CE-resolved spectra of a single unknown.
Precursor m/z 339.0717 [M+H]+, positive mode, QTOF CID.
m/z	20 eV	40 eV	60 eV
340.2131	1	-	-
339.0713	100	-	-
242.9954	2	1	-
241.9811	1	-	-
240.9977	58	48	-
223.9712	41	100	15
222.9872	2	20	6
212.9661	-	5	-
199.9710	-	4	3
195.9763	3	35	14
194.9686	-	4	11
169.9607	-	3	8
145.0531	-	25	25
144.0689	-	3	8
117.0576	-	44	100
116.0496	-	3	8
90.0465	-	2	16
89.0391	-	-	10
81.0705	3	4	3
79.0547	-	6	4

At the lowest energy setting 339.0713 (C15H20BrN2O2+) is the base peak; at the highest, 117.0576 (C8H7N+) is.
Major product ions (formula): 240.9977 C9H10BrN2O+, 223.9712 C9H7BrNO+, 222.9872 C9H8BrN2+, 195.9763 C8H7BrN+, 194.9686 C8H6BrN+, 145.0531 C9H7NO+, 117.0576 C8H7N+
What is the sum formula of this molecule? C15H19BrN2O2
Best-matching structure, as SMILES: c1(Br)cnc(C2CC2)c(C(=O)NC(CO)C2CCC2)c1
Which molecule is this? 5-bromo-N-(1-cyclobutyl-2-hydroxyethyl)-2-cyclopropylpyridine-3-carboxamide
